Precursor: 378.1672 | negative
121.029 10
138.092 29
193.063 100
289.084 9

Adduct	[M+HCOO]-
Formula	C17H23N3O4
Fragments	193.063 C9H9N2O3-; 138.092 C8H12NO-; 121.029 C7H5O2-
Smiles	CC(C)(C)N1CC(NC(=O)NCc2ccc3c(c2)OCO3)CC1=O
Instrument	Bruker timsTOF Pro 2
Collision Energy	40 eV
Ccs	198.3
